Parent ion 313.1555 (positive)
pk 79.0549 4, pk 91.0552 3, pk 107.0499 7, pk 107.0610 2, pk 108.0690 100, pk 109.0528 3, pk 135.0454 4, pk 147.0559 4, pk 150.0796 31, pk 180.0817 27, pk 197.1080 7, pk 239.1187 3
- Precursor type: [M+H]+
- What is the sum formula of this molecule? C18H20N2O3
- Main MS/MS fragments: 197.1080 C13H13N2+, 180.0817 C13H10N+, 150.0796 C8H10N2O+, 108.0690 C6H8N2+, 107.0499 C7H7O+
- Diagnostic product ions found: 91.0552 = benzyl/tropylium
- Structure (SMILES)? CCOC(=O)C(Nc1ccc(NC(C)=O)cc1)c1ccccc1
- Annotated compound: ethyl 2-[(4-acetamidophenyl)amino]-2-phenylacetate
- Instrument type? Bruker timsTOF Pro 2
- Collision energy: 40 eV
- CCS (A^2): 179.2
